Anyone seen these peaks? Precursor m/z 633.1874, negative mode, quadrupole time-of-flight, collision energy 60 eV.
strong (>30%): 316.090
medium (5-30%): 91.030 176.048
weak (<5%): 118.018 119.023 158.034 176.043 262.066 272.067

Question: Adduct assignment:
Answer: [2M-H]-
Question: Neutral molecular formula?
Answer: C16H13F2N3O2
Question: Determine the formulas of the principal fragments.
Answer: 316.090 C16H12F2N3O2-, 91.030 C5H3N2-
Question: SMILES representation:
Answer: N#Cc1cc(C(=O)N2CC(O)CC2c2ccc(F)c(F)c2)c[nH]1
